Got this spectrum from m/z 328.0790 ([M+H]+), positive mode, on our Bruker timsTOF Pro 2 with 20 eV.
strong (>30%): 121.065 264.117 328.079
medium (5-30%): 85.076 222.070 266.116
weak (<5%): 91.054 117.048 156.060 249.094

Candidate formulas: C13H17N3O3S2 (+1.8 ppm), C21H10FNO2 (+6.6 ppm), C15H15F2NO3S (-7.2 ppm); 72 CHNOPSFCl formulas within 10 ppm. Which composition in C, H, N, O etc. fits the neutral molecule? C13H17N3O3S2. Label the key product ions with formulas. 121.065 C8H9O+. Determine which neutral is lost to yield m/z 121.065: C5H9N3O2S2. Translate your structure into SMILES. CCCNc1nnc(S(=O)(=O)Cc2cccc(OC)c2)s1. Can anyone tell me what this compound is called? 5-[(3-methoxyphenyl)methanesulfonyl]-N-propyl-1,3,4-thiadiazol-2-amine.
